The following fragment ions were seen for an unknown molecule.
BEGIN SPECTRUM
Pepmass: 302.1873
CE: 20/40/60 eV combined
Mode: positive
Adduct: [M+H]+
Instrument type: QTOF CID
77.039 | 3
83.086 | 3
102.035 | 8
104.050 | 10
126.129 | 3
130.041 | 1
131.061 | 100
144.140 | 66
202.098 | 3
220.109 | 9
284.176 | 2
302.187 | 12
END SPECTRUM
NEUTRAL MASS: 301.1790
PRECURSOR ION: C17H24N3O2+
FORMULA: C17H23N3O2
GROUPS: amide, alcohol, aniline nitrogen, nitrile, benzene ring
SMILES: CC1CCC(N(CCO)C(=O)CNc2ccc(C#N)cc2)C1
NAME: 2-[(4-cyanophenyl)amino]-N-(2-hydroxyethyl)-N-(3-methylcyclopentyl)acetamide
